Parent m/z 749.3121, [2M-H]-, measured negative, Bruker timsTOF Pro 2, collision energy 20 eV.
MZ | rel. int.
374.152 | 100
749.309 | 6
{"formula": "C19H22FN3O4", "fragments": "374.152 C19H21FN3O4-"}
